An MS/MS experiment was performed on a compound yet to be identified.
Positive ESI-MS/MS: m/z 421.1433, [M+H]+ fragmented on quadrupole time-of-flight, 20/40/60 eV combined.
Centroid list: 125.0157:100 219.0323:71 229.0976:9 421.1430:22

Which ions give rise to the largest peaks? 229.0976 C13H13N2O2+; 219.0323 C11H8ClN2O+; 125.0157 C7H6Cl+
Can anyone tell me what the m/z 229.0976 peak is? C13H13N2O2+
Marker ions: 125.0157 = chlorobenzyl
Which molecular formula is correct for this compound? C23H21ClN4O2
Calc. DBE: 15
Any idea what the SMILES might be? c1(C(=O)N2CCC(c3nc4ccccc4o3)CC2)cnn(Cc2ccccc2Cl)c1
